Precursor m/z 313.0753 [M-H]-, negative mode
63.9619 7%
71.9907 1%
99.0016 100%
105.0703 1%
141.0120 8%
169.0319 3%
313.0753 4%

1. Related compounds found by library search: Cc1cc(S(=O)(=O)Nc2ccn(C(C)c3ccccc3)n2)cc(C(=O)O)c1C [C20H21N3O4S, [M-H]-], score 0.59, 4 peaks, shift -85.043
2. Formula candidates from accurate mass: C12H18ClF3N2S (-1.8 ppm), C15H14N4O2S (-3.7 ppm), C13H8F2N8 (-4.5 ppm); 32 CHNOPSFCl formulas within 5 ppm
3. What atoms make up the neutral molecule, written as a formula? C15H14N4O2S
4. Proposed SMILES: O=C(CCCc1nc(-c2ccccc2)no1)Nc1nccs1
5. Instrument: Orbitrap ID-X
6. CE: 30% (normalized)
